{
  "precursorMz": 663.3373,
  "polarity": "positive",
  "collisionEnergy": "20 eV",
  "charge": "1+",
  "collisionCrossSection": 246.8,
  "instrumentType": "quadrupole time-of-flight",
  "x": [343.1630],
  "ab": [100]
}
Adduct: [2M+Na]+
Neutral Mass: 320.1736
Formula: C17H24N2O4
Fragments: 343.1630 C17H24N2NaO4+
